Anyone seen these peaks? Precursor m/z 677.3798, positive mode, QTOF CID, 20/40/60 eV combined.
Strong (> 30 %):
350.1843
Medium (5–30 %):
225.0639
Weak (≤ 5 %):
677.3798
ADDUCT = [2M+Na]+
NEUTRAL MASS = 327.1947
FORMULA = C19H25N3O2
FRAGMENTS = 350.1843 C19H25N3NaO2+, 225.0639 C11H10N2NaO2+
SMILES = O=C1CC(CNC(=O)N(C2CCCC2)C2CC2)c2ccccc2N1
NAME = 3-cyclopentyl-3-cyclopropyl-1-[(2-oxo-1,2,3,4-tetrahydroquinolin-4-yl)methyl]urea
